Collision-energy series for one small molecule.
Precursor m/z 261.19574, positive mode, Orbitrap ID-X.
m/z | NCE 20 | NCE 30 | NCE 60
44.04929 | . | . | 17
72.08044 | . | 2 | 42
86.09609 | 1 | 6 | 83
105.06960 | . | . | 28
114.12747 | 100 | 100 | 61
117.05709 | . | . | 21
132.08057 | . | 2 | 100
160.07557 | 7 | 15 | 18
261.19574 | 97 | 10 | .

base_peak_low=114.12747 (C7H16N+); base_peak_high=132.08057 (C9H10N+)
- What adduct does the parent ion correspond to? [M+H]+
- Exercise: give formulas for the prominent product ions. 160.07557 C10H10NO+; 132.08057 C9H10N+; 117.05709 C8H7N+; 114.12747 C7H16N+; 105.06960 C8H9+; 86.09609 C5H12N+; 72.08044 C4H10N+
- Which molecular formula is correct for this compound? C16H24N2O
- Deduced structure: CCCN(CCC)CCc1cccc2c1CC(=O)N2
- Name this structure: ropinirole
